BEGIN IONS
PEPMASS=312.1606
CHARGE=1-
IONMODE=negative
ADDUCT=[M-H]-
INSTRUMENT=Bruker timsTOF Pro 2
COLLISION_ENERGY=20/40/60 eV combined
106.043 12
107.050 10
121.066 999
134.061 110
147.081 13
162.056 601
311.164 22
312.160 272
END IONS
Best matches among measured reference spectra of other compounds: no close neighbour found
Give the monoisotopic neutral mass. 313.1678
Neutral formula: C19H23NO3
What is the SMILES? CCc1cc(O)ccc1NC(=O)CCOc1ccc(C)cc1C
Identify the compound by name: 3-(2,4-dimethylphenoxy)-N-(2-ethyl-4-hydroxyphenyl)propanamide
